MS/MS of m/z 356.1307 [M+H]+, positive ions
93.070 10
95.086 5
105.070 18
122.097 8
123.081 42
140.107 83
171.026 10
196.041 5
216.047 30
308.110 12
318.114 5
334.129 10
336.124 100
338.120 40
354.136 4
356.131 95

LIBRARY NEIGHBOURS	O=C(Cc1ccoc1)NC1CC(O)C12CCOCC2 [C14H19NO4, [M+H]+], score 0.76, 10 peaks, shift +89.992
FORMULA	C17H19F2NO5
FRAGMENTS	338.120 C17H18F2NO4+; 336.124 C17H19FNO5+; 216.047 C9H8F2NO3+; 140.107 C8H14NO+; 123.081 C8H11O+
SMILES	O=C(Cc1ccc2c(c1)OC(F)(F)O2)NC1CC(O)C12CCOCC2
INSTRUMENT	Bruker timsTOF Pro 2
COLLISION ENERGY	20 eV
CCS	178.7
